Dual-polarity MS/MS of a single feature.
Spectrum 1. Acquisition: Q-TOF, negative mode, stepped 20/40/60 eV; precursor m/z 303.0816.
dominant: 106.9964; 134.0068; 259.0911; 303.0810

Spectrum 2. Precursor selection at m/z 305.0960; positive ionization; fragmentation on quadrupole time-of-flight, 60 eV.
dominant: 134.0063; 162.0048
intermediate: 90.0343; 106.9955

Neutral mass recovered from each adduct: 304.0889 from 303.0816 as [M-H]-; 304.0887 from 305.0960 as [M+H]+.
formula	C15H16N2O3S
fragments	from the [M-H]- precursor, 259.0911 C14H15N2OS-, 134.0068 C7H4NS-
smiles	CC1CN(C(=O)c2cccc3scnc23)CC1(C)C(=O)O
